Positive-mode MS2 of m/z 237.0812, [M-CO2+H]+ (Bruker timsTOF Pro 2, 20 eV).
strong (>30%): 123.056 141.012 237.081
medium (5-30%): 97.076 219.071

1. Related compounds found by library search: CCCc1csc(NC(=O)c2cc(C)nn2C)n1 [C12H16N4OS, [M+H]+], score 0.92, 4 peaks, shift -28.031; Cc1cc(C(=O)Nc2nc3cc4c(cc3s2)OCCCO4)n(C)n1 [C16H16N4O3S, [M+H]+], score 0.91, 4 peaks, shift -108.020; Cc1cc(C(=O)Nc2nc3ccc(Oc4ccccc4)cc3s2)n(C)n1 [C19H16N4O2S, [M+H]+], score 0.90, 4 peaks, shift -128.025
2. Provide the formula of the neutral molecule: C11H12N4O3S
3. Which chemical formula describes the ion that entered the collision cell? C10H13N4OS+
4. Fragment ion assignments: 219.071 C10H11N4S+; 141.012 C5H5N2OS+; 123.056 C6H7N2O+; 97.076 C5H9N2+
5. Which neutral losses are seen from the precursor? H2O (water) to 219.071
6. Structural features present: carboxylic acid, amide, pyrazole, thiazole
7. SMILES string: Cc1cc(C(=O)Nc2nc(CC(=O)O)cs2)n(C)n1
